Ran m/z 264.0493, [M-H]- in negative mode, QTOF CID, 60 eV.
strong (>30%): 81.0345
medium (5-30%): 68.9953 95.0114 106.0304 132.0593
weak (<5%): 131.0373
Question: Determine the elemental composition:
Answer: C10H10F3NO4
Question: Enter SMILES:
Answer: Cc1ccc(C(=O)NC(CC(=O)O)C(F)(F)F)o1
